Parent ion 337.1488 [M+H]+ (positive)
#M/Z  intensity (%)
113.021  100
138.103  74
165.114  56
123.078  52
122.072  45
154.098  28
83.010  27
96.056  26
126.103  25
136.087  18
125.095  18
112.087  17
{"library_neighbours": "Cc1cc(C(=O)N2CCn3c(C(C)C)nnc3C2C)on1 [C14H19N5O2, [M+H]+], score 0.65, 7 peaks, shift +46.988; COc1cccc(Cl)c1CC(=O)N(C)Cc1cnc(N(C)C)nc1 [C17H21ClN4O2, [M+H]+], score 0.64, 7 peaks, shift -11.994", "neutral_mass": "336.1409", "candidate_formulas": "C10H20F4N4O4 (-1.6 ppm), C13H19F3N4O3 (+1.8 ppm), C12H24ClF3N2O3 (-3.7 ppm), C10H20N6O7 (+6.5 ppm), C8H22F2N6O4S (+7.1 ppm); 54 CHNOPSFCl formulas within 10 ppm", "formula": "C13H19F3N4O3", "precursor_ion": "C13H20F3N4O3+", "fragments": "165.114 C8H13N4+, 154.098 C7H12N3O+, 138.103 C7H12N3+, 126.103 C6H12N3+, 122.072 C6H8N3+, 113.021 C3H4F3O+, 96.056 C4H6N3+, 83.010 C2H2F3+", "smiles": "CC(C)c1n[nH]c(C2CN(C(=O)COCC(F)(F)F)CCO2)n1", "instrument": "Bruker timsTOF Pro 2", "collision_energy": "60 eV", "ccs": "167.0"}
